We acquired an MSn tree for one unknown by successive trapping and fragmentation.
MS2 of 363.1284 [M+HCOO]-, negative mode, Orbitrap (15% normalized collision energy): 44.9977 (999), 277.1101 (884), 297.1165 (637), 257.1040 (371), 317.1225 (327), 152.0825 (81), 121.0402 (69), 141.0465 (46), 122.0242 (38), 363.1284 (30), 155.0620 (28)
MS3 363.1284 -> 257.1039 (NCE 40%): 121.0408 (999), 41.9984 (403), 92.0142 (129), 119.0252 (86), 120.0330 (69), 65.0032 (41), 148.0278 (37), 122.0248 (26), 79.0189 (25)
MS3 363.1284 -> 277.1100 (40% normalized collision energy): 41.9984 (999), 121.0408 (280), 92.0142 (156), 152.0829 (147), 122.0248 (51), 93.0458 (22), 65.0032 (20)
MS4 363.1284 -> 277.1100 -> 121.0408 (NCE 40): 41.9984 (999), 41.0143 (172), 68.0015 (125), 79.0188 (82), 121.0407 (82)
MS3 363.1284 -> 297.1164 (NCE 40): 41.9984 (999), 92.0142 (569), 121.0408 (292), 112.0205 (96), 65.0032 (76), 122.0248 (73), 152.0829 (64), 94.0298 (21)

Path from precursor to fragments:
C14H18F3N4O4- -(CH5F3O2)-> C13H13N4O2-
C14H18F3N4O4- -(CH4F2O2)-> C13H14FN4O2- -(C7H9FN2O)-> C6H5N2O-
C14H18F3N4O4- -(CH3FO2)-> C13H15F2N4O2-
Best-fit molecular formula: C13H17F3N4O2. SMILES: CC(C(=O)N1CC(C(N)=O)C(C(F)(F)F)C1)c1cnn(C)c1. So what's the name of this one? rac-(3R,4R)-1-[2-(1-methyl-1H-pyrazol-4-yl)propanoyl]-4-(trifluoromethyl)pyrrolidine-3-carboxamide.
